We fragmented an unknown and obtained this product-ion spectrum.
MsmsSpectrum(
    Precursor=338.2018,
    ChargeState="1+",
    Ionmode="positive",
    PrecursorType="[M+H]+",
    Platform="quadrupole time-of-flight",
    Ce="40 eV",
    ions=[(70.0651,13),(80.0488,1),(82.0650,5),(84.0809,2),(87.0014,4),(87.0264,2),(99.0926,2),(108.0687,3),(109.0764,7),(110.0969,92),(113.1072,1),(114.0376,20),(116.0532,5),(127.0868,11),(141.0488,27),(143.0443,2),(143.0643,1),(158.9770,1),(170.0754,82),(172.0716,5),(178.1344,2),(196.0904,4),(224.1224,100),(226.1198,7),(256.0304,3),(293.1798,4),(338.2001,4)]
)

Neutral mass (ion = [M+H]+): 338.2018 - 1.0073 = 337.1945 Da.
Tolerance 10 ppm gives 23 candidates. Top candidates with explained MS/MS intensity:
C16H27N5OS +2.6 ppm, 96%
C15H29ClFN3O2 +3.8 ppm, 84%
C14H29FN3O3P +4.4 ppm, 90%
C16H27N5OS explains the most fragment signal, so it is taken as the formula (+2.6 ppm, 6 rings plus double bonds).
Which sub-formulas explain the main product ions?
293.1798 C15H25N4S+, loss of formamide (or NH3 + CO) (CH3NO)
224.1224 C11H18N3S+, loss of C5H10N2O
170.0754 C7H12N3S+, loss of C9H16N2O
141.0488 C6H9N2S+, loss of C10H19N3O
127.0868 C6H11N2O+, loss of C10H17N3S
110.0969 C7H12N+, loss of C9H16N4OS
109.0764 C6H9N2+, loss of C10H19N3OS
82.0650 C5H8N+, loss of C11H20N4OS
70.0651 C4H8N+, loss of C12H20N4OS; pyrrolinium (proline/pyrrolidine immonium)
Matched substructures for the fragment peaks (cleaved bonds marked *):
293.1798 *C1CCCN1C1CCN(c2nc(C(C)(C)C)ns2)CC1
224.1224 *C1CCN(c2nc(C(C)(C)C)ns2)CC1
141.0488 *c1nc(C(C)(C)C)ns1
127.0868 *C(*)N1CCCC1C(N)=O
Best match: 1-[1-(3-tert-butyl-1,2,4-thiadiazol-5-yl)piperidin-4-yl]pyrrolidine-2-carboxamide (C16H27N5OS), SMILES s1nc(C(C)(C)C)nc1N1CCC(N2CCCC2C(N)=O)CC1
